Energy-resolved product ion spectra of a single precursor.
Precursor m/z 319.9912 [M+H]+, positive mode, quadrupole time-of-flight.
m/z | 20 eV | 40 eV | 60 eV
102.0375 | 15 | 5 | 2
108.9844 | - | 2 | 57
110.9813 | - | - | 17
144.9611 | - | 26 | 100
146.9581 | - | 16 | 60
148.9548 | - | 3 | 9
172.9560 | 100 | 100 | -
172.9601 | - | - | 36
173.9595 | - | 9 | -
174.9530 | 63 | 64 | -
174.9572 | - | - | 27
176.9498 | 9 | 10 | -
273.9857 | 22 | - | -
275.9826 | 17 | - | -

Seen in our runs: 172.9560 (C7H3Cl2O+) tops the low-energy scan, 144.9611 (C6H3Cl2+) tops the high-energy scan.
Question: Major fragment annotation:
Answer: 273.9857 C11H10Cl2NOS+, 172.9560 C7H3Cl2O+, 144.9611 C6H3Cl2+, 108.9844 C6H2Cl+, 102.0375 C4H8NS+
Question: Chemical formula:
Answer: C12H11Cl2NO3S
Question: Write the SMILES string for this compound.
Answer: O=C(NC1(C(=O)O)CCSC1)c1cccc(Cl)c1Cl
Question: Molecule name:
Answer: 3-(2,3-dichlorobenzamido)thiolane-3-carboxylic acid
